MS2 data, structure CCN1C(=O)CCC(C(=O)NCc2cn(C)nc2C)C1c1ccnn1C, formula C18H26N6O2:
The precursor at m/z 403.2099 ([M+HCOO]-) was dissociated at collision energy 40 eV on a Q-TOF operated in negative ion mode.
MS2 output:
S (> 30 %): [286.1669 [C15H20N5O-],220.1092 [C11H14N3O2-],178.0989 [C9H12N3O-]]
M (5–30 %): [135.0928 [C8H11N2-],112.0396 [C5H6NO2-],81.0457 [C4H5N2-]]
W (≤ 5 %): [357.2067 [C18H25N6O2-],69.0343 [C4H5O-]]
Collision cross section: 193.7
